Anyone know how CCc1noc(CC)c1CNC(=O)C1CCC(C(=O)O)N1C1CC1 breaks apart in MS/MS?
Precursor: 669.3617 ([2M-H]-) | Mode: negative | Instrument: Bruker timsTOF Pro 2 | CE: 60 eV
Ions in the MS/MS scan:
INTENSE	125.071 [C6H9N2O-] 153.103 [C8H13N2O-] 197.093 [C9H13N2O3-] 334.178 [C17H24N3O4-]
MODERATE	262.158 [C14H20N3O2-]
FAINT	70.031 [C3H4NO-] 179.085 [C9H11N2O2-]
